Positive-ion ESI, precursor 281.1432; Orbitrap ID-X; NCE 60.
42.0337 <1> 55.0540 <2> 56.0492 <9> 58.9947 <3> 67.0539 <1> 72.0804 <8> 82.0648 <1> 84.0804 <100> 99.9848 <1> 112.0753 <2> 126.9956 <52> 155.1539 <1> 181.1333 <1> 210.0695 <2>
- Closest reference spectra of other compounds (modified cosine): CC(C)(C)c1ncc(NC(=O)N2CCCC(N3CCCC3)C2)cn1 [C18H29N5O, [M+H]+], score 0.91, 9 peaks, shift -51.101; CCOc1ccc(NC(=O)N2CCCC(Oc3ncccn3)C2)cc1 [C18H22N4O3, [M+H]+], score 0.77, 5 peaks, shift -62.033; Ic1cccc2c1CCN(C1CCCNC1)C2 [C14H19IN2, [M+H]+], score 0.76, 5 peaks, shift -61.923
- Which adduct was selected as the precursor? [M+H]+
- Proposed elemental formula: C13H20N4OS
- Label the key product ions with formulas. 126.9956 C4H3N2OS+; 84.0804 C5H10N+; 72.0804 C4H10N+; 56.0492 C3H6N+
- Name: 2-[(pyrrolidin-1-yl)methyl]-N-(1,3-thiazol-2-yl)pyrrolidine-1-carboxamide
- SMILES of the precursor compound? O=C(Nc1nccs1)N1CCCC1CN1CCCC1
